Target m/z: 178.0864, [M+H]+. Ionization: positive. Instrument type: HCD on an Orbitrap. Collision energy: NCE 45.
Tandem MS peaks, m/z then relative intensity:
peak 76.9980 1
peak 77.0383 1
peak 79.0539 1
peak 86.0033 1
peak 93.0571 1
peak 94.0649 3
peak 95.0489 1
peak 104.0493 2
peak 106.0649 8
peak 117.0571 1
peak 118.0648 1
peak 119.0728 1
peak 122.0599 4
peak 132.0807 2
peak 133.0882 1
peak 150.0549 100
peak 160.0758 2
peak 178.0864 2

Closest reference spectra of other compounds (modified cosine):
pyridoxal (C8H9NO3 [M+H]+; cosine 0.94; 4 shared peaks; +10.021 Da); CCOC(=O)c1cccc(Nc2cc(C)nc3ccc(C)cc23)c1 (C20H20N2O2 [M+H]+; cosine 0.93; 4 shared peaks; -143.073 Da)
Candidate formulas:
C10H11NO2 (+0.8 ppm)
Suggest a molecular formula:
C10H11NO2
Best-matching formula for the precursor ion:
C10H12NO2+
Fragment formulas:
150.0549 C8H8NO2+, 122.0599 C7H8NO+, 106.0649 C7H8N+, 94.0649 C6H8N+
Parent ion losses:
C2H4 (ethylene) to 150.0549
What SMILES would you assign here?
O=C(O)c1ccc2c(c1)CCCN2
